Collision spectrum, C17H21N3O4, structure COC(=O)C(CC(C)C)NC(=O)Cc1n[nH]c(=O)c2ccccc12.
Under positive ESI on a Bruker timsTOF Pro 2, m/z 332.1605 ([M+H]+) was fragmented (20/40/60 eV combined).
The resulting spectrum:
idx	Ion m/z	Int.	assignment
1	77.039	0.17	C6H5+
2	86.097	0.07	C5H12N+
3	103.055	0.56
4	159.056	1.00	C9H7N2O+
5	187.051	0.35	C10H7N2O2+
6	272.140	0.44	C15H18N3O2+
7	332.161	0.56	C17H22N3O4+
Collision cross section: 184.4
